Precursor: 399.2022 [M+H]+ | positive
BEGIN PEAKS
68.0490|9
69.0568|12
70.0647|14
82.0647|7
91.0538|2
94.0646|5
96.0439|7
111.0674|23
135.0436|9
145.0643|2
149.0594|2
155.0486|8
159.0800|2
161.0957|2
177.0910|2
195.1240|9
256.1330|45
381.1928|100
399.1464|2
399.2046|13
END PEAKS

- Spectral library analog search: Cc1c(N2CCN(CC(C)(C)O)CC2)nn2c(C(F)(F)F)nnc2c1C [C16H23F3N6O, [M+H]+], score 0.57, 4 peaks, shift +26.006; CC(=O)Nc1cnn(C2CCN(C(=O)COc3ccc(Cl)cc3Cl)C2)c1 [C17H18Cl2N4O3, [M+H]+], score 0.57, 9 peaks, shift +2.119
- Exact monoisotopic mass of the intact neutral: 398.1954
- Possible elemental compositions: C19H34ClF2O2P (-0.9 ppm), C21H26N4O4 (-1.2 ppm), C22H27FN4S (+2.2 ppm), C15H35N4O2PS2 (+2.6 ppm), C17H33F2N2O2PS (-4.8 ppm); 44 CHNOPSFCl formulas within 5 ppm
- Anyone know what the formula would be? C21H26N4O4
- Which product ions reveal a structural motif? 70.0647 = pyrrolinium (proline/pyrrolidine immonium)
- Proposed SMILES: c1ccc2c(c1OCC(=O)N1CCC(n3cc(NC(C)=O)cn3)C1)OC(C)(C)C2
- Instrument: Orbitrap ID-X
- Which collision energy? NCE 20/30/60 merged
